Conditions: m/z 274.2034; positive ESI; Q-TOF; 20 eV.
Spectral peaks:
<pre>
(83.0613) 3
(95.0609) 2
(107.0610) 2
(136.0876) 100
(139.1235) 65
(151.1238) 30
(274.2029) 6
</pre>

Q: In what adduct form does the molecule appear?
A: [M+H]+
Q: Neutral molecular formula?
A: C15H23N5
Q: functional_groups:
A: pyrazole; pyrimidine
Q: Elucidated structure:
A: C(Nc1nc(C)cc(C)n1)c1cn(CCCC)nc1C
Q: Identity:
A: N-[(1-butyl-3-methyl-1H-pyrazol-4-yl)methyl]-4,6-dimethylpyrimidin-2-amine
